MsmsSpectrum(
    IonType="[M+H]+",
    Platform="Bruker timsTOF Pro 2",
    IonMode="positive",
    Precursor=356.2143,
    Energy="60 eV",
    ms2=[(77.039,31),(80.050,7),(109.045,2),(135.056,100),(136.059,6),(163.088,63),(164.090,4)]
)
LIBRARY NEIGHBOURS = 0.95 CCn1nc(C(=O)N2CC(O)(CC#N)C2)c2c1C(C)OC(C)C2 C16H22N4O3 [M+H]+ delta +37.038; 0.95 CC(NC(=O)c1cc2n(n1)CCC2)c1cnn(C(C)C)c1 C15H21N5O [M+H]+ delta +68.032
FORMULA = C21H26FN3O
SMILES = CCn1nc(C(=O)NC2(C(C)(C)c3ccc(F)cc3)CC2)cc1C1CC1
NAME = 5-cyclopropyl-1-ethyl-N-{1-[2-(4-fluorophenyl)propan-2-yl]cyclopropyl}-1H-pyrazole-3-carboxamide
